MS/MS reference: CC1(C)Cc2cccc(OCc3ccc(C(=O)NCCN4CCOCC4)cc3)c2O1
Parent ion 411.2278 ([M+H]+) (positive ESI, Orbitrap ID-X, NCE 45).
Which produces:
[114.0910,4] C6H12NO+;[118.0410,6] C8H6O+;[160.0756,31] C10H10NO+;[161.0834,100] C10H11NO+;[248.1525,8] C14H20N2O2+;[281.1182,3] C18H17O3+;[324.1605,8] C20H22NO3+;[353.0811,3]
